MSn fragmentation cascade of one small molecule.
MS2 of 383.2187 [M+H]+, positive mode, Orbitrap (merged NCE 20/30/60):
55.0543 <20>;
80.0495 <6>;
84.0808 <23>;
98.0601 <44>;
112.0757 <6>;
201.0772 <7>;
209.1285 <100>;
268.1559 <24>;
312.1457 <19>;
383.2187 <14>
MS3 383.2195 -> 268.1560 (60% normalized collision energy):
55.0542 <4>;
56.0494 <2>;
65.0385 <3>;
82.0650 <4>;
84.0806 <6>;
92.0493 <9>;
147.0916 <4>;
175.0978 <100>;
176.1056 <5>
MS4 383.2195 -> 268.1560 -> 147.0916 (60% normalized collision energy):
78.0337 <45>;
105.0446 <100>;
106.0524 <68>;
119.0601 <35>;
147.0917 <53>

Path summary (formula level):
C20H27N6O2+ -(C5H9NO2)-> C15H18N5+ -(C6H7N3)-> C9H11N2+
Empirical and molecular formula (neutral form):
C20H26N6O2
Give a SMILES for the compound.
O=C(Nc1cnn(Cc2ccncc2)c1)C1CCCN(C(=O)N2CCCC2)C1
